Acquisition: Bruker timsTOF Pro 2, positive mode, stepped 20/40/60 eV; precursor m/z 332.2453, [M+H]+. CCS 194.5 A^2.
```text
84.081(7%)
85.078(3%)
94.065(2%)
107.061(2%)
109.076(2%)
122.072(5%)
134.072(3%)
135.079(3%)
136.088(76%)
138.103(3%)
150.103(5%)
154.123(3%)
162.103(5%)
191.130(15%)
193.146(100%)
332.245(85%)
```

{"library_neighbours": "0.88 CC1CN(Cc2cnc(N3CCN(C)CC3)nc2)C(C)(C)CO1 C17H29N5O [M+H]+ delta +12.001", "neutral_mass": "331.2372", "formula": "C18H29N5O", "fragments": "193.146 C10H17N4+; 191.130 C10H15N4+; 136.088 C7H10N3+", "smiles": "CN1CCN(c2ncc(CN3CCOC4(CCCC4)C3)cn2)CC1"}
